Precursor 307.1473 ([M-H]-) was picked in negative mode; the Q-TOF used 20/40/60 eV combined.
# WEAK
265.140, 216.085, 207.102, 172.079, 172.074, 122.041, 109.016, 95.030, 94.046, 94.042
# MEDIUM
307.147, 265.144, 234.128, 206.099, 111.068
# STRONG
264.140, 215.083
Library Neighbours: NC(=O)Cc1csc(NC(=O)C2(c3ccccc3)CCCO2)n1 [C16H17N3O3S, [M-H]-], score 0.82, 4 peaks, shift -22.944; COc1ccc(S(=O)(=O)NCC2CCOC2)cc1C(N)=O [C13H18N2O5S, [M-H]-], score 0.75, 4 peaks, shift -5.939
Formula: C16H21FN2O3
Smiles: CCC1CC(C(=O)NC(C(N)=O)c2ccc(F)cc2)CCO1
